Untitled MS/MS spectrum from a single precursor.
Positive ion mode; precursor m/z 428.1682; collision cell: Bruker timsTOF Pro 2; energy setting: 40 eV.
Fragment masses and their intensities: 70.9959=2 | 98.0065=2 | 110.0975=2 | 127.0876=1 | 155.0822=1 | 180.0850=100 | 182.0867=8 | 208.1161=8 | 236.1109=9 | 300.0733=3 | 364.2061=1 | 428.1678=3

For [M+H]+ the neutral molecule weighs 428.1682 - 1.0073 = 427.1609.
Mass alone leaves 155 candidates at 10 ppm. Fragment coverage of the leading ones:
C18H27FN5O2PS +0.5 ppm, 100%
C14H24F3N7O3S -1.0 ppm, 100%
C17H23F2N7O2S +1.7 ppm, 100%
C19H29N3O4S2 +2.3 ppm, 100%
Tie-break: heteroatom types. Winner C19H29N3O4S2 (+2.3 ppm, RDBE 7); runner-up C14H24F3N7O3S needs more element kinds.
Product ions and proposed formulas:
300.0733 C13H18NO3S2+, loss of C6H12N2O
180.0850 C10H14NS+, loss of C9H16N2O4S
Structure: CC(=O)N1CCN(C(=O)C(C)S(=O)(=O)Cc2csc(C3CCCCC3)n2)CC1 (C19H29N3O4S2).
Positional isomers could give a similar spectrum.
